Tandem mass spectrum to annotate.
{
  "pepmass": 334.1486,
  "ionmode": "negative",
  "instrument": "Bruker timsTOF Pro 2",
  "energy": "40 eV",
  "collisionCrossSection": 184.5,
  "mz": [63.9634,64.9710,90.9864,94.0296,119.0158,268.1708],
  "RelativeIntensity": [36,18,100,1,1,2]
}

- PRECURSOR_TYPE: [M-H]-
- Composition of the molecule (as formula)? C18H25NO3S
- Deduced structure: Cc1cccc(C2(CNC(=O)C3CCS(=O)(=O)C3)CCCC2)c1
